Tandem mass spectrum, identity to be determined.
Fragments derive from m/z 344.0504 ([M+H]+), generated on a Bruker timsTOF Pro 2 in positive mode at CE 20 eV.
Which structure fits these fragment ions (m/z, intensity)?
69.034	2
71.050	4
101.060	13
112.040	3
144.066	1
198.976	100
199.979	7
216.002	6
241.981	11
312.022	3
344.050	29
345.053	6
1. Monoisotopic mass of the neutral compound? 343.0419
2. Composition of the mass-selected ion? C14H19BrNO4+
3. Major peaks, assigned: 241.981 C9H9BrNO2+; 198.976 C8H8BrO+; 101.060 C5H9O2+
4. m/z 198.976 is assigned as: C8H8BrO+
5. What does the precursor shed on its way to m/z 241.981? C5H10O2
6. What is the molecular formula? C14H18BrNO4
7. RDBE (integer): 6
8. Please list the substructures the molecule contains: amide; methoxy; benzene ring; aryl bromide
9. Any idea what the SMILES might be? COc1cc(Br)cc(CNC(=O)C2(OC)CCOC2)c1
